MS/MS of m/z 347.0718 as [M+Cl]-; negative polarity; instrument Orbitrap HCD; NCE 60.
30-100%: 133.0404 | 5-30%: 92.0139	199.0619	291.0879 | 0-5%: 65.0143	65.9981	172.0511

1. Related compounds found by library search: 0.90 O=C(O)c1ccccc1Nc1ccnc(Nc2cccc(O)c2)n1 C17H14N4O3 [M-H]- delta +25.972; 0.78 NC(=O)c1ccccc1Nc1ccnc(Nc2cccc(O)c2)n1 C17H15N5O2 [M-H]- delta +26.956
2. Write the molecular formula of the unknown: C16H13FN4O2
3. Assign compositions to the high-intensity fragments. 291.0879 C16H11N4O2-; 199.0619 C10H7N4O-
4. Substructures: phenol, aniline nitrogen, benzene ring, pyrimidine, aryl fluoride
5. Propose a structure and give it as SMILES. N(c1cccc(O)c1)c1ncc(F)c(Nc2cccc(O)c2)n1
